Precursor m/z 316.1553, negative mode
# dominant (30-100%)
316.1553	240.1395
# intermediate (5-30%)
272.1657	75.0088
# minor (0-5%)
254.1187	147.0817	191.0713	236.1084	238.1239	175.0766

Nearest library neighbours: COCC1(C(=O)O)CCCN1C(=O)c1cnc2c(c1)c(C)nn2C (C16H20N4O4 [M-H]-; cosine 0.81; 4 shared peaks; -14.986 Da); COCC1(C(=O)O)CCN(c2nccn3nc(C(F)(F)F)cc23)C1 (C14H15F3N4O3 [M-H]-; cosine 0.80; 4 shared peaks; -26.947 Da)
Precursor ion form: [M-H]-
Formula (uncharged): C18H23NO4
Assigned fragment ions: 272.1657 C17H22NO2-, 254.1187 C16H16NO2-, 240.1395 C16H18NO-
Neutral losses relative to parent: CO2 (carbon dioxide) to 272.1657
Which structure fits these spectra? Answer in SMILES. COCC1(C(=O)O)CCN(C(=O)c2ccc3c(c2)CCCC3)C1
Instrument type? Orbitrap ID-X
Collision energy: NCE 20
